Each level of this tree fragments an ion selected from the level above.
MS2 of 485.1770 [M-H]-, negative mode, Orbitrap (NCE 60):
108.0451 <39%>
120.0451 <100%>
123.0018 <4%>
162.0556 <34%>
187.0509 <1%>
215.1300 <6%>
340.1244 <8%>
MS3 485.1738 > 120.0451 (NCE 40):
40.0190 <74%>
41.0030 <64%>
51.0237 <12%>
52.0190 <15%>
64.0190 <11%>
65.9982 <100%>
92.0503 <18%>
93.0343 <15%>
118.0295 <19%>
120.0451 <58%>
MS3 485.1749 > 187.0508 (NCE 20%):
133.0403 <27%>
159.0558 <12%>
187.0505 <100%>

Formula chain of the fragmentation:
C26H25N6O2S- -(C19H19N5OS)-> C7H6NO-
MolecularFormula: C26H26N6O2S. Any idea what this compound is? Olmutinib. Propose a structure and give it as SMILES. C=CC(=O)Nc1cccc(Oc2nc(Nc3ccc(N4CCN(C)CC4)cc3)nc3ccsc23)c1.
